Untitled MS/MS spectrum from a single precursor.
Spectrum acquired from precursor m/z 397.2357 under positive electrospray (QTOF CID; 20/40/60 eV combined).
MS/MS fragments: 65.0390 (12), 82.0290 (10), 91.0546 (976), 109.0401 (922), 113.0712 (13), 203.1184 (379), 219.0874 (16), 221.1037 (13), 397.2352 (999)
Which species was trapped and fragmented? [M+H]+
Neutral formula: C21H28N6O2
Compound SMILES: Cn1cc(C(=O)N2CCN(C(=O)N3CCN(Cc4ccccc4)CC3)CC2)cn1
